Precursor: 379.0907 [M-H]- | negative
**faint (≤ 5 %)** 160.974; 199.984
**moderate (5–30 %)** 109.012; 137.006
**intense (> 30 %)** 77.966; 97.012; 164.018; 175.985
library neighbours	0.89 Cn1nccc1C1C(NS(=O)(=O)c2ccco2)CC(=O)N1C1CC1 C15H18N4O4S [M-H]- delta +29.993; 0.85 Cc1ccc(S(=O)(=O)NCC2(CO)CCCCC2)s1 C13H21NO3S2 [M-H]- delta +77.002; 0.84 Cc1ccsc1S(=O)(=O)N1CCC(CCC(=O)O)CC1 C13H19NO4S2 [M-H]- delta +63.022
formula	C16H20N4O3S2
name	N-[(2R,3R)-1-cyclopropyl-2-(1-methyl-1H-pyrazol-5-yl)-5-oxopyrrolidin-3-yl]-4-methylthiophene-2-sulfonamide
smiles	Cc1csc(S(=O)(=O)NC2CC(=O)N(C3CC3)C2c2ccnn2C)c1
instrument	Bruker timsTOF Pro 2
collision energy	60 eV
ccs	185.9
